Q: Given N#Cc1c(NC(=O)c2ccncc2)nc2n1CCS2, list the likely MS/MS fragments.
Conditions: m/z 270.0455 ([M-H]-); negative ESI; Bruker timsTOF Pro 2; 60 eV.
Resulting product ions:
159.031 -- 12; 146.036 -- 100; 109.982 -- 3; 104.013 -- 51; 90.010 -- 3; 78.040 -- 3; 78.036 -- 24
